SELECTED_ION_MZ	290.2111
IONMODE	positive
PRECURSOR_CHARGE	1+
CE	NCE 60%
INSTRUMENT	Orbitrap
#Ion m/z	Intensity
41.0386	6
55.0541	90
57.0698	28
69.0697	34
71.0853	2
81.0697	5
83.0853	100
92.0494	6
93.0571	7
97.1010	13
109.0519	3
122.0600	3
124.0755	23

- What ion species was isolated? [M+H]+
- MONOISOTOPIC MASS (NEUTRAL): 289.2042
- State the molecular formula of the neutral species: C18H27NO2
- Class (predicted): Monoterpenoids
- Candidate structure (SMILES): COc1ccc(NC(=O)C2CC(C)CCC2C(C)C)cc1
